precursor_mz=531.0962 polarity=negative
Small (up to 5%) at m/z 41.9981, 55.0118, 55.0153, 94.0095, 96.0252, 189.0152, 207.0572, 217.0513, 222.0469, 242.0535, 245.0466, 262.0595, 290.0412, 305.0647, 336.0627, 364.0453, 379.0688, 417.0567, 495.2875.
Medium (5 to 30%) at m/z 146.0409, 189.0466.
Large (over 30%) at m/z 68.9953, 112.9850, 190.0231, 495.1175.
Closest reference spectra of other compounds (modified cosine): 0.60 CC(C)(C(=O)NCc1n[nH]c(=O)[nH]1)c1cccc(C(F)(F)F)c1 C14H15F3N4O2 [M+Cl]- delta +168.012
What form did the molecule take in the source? [M+Cl]-
Formula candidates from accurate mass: C18H18F2N8O7 (+0.3 ppm), C24H16F4N6O2 (-0.6 ppm), C18H26F5O8P (-3.5 ppm); 234 CHNOPSFCl formulas within 5 ppm
What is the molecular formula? C24H16F4N6O2
Name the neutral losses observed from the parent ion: ClH (hydrogen chloride) to 495.1175
SMILES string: Cc1c(NC(=O)c2cc(C(N)=O)nc3cc(F)ccc23)c(C(F)(F)F)nn1Cc1ccc(C#N)cc1
Which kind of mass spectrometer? Orbitrap ID-X
CE: stepped or merged NCE 15/20/60
